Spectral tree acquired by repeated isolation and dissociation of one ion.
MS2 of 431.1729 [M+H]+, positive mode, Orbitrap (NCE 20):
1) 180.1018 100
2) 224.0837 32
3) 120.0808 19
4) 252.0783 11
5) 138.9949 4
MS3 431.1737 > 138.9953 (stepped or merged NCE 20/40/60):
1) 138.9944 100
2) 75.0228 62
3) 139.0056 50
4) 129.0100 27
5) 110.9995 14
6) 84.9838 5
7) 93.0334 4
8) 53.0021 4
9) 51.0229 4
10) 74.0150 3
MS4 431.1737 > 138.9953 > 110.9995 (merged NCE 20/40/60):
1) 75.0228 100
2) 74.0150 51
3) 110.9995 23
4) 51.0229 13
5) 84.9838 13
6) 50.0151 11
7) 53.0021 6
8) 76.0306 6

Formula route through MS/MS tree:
C23H28ClN2O4+ -(C16H24N2O3)-> C7H4ClO+ -(CO)-> C6H4Cl+
Formula	C23H27ClN2O4
Smiles	COC(=O)C(Cc1ccccc1)NC(=O)C(CC(C)C)NC(=O)c1ccc(Cl)cc1
